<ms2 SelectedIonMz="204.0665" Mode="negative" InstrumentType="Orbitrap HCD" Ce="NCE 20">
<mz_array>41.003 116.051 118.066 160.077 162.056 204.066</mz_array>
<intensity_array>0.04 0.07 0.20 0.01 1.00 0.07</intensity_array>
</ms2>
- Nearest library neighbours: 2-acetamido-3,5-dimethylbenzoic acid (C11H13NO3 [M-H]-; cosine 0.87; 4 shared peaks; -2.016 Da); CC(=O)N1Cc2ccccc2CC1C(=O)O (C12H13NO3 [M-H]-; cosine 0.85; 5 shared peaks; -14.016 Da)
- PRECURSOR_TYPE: [M-H]-
- What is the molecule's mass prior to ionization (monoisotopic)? 205.0739
- Formula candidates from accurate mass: C11H11NO3 (-0.6 ppm), C6H12ClN5O (+3.6 ppm), C5H12N5O2P (+4.5 ppm); 4 CHNOPSFCl formulas within 5 ppm
- Empirical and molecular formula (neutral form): C11H11NO3
- Label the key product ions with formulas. 162.056 C9H8NO2-, 118.066 C8H8N-, 116.051 C8H6N-, 41.003 C2HO-
- Double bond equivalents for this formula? 7
- What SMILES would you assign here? CC(=O)N1c2ccccc2CC1C(=O)O
